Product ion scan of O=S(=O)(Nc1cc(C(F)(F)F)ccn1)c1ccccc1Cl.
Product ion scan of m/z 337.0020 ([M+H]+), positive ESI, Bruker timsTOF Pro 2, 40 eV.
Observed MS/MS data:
{"peaks": {"75.0339": 3,"76.0273": 3,"84.9837": 4,"110.9993": [82, "C6H4Cl+"],"126.9945": 4,"135.0300": 20,"138.0106": 4,"139.0066": 14,"141.0252": [8, "C6H3F2N2+"],"156.9763": 12,"162.0407": 100,"174.9623": [4, "C6H4ClO2S+"],"236.0573": 12,"237.0648": 7,"271.0252": 18}}
Ion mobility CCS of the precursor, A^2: 163.4
